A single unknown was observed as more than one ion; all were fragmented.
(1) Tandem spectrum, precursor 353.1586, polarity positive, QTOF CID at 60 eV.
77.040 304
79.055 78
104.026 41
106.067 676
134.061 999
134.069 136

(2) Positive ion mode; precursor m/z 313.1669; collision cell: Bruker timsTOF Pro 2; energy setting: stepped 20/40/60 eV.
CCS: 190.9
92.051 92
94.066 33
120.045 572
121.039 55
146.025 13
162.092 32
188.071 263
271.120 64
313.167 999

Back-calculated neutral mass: 330.1694 from 353.1586 as [M+Na]+; 330.1702 from 313.1669 as [M+H-H2O]+.
{"formula": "C17H22N4O3", "fragments": "from the [M+Na]+ precursor, 134.069 C5H9N3Na+, 134.061 C8H8NO+, 106.067 C7H8N+, 79.055 C6H7+, 77.040 C6H5+", "smiles": "Cn1cnnc1C1CC(O)C(CNC(=O)COc2ccccc2)C1"}
